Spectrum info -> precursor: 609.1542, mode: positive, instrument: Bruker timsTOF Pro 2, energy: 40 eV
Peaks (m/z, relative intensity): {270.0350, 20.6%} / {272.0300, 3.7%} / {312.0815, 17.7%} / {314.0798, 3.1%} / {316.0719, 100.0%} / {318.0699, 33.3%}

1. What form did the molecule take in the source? [2M+Na]+
2. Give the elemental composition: C15H16ClNO3
3. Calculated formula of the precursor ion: C30H32Cl2N2NaO6+
